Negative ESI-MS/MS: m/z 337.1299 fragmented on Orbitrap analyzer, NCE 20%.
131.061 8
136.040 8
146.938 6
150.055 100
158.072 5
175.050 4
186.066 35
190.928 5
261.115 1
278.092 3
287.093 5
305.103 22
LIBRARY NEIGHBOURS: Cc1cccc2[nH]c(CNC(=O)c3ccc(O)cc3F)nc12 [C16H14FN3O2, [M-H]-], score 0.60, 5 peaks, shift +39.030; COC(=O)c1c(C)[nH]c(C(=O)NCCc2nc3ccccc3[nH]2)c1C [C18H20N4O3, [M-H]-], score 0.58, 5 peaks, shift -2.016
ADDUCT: [M-H]-
CANDIDATE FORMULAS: C13H18F4N4O2 (+1.7 ppm), C18H18N4O3 (-2.1 ppm), C17H26Cl2F2 (-2.3 ppm), C12H23ClF4N2O2 (-3.7 ppm), C11H23FN6OS2 (+3.8 ppm); 30 CHNOPSFCl formulas within 5 ppm
FORMULA: C18H18N4O3
FRAGMENTS: 305.103 C17H13N4O2-, 287.093 C17H11N4O-, 186.066 C10H8N3O-, 175.050 C9H7N2O2-, 158.072 C9H8N3-, 150.055 C8H8NO2-, 136.040 C7H6NO2-, 131.061 C8H7N2-
SMILES: COC(=O)c1ccccc1NC(=O)CNCn1cnc2ccccc21
